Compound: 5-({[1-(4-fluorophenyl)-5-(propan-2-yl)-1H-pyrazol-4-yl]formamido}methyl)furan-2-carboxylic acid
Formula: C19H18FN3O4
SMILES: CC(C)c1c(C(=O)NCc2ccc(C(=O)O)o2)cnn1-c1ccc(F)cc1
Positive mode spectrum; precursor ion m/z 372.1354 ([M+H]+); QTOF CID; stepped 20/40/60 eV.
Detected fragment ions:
peak(372.136, 100) [C19H19FN3O4+]; peak(231.094, 96) [C13H12FN2O+]; peak(125.024, 53); peak(354.126, 25) [C19H17FN3O3+]; peak(79.018, 11); peak(97.029, 11) [C5H5O2+]; peak(122.041, 10); peak(205.115, 10) [C12H14FN2+]; peak(215.063, 8) [C12H8FN2O+]; peak(163.068, 7) [C9H8FN2+]; peak(248.121, 6) [C13H15FN3O+]; peak(164.088, 4); peak(229.078, 4) [C13H10FN2O+]; peak(95.029, 4) [C6H4F+]; peak(230.109, 3) [C13H13FN3+]; peak(187.067, 3) [C11H8FN2+]; peak(203.098, 2) [C12H12FN2+]
